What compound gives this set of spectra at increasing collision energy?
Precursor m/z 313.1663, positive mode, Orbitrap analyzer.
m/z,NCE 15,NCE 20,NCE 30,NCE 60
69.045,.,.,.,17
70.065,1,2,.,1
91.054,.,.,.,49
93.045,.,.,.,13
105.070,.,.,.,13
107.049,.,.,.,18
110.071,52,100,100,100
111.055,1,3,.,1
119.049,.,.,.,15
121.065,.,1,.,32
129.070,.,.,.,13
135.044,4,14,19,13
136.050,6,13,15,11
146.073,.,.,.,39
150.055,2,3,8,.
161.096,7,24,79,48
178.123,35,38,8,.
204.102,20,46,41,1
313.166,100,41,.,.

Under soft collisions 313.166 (C17H21N4O2+) leads; under hard collisions 110.071 (C5H8N3+) leads.
1. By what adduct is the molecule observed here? [M+H]+
2. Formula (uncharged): C17H20N4O2
3. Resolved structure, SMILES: COc1ccc(C2CCCN2C(=O)Nc2ccnc(C)n2)cc1
